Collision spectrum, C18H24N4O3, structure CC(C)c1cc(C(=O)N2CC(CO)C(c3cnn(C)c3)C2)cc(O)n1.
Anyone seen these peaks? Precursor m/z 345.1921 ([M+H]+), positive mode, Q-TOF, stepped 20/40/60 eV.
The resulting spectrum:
67.054 <0.032>
77.039 <0.054>
81.070 <0.023>
91.055 <0.072>
93.058 <0.029>
93.070 <0.078>
94.066 <0.036>
95.061 <0.067>
108.081 <0.051>
121.076 <0.033>
135.092 <0.050>
136.076 <0.141>
147.092 <0.074>
153.103 <0.025>
164.071 <0.258>
345.193 <1.000>
Ion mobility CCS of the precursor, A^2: 182.3
